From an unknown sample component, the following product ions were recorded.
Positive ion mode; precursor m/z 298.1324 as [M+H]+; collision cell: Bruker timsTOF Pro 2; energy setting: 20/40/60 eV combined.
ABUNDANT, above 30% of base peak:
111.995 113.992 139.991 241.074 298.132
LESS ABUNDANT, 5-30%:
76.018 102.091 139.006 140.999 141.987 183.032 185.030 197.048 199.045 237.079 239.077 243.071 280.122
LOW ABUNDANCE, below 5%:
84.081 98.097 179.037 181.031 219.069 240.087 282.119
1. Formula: C14H20ClN3O2
2. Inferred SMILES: CC1CN(C(=O)c2ccc(Cl)cn2)CC(C)N1CCO
